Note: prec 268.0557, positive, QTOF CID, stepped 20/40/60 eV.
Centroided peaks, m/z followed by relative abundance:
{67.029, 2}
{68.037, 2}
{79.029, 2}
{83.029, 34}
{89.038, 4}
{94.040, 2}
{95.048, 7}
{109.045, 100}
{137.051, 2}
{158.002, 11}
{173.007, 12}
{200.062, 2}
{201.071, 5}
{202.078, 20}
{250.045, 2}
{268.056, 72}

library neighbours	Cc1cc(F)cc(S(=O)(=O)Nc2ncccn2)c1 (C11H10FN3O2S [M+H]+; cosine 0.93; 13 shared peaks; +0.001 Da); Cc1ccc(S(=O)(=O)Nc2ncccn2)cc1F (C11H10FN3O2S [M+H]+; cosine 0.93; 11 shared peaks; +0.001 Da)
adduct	[M+H]+
candidate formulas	C7H13ClF3NO4 (-0.4 ppm), C6H13F4N3S2 (-1.0 ppm), C11H10FN3O2S (+2.4 ppm), C10H12ClF2NO3 (+3.9 ppm), C11H5N7O2 (-7.7 ppm); 33 CHNOPSFCl formulas within 10 ppm
formula	C11H10FN3O2S
precursor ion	C11H11FN3O2S+
diagnostic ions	109.045 = fluorobenzyl
groups	sulfonamide; benzene ring; pyrimidine; aryl fluoride
smiles	Cc1c(F)cccc1S(=O)(=O)Nc1ncccn1
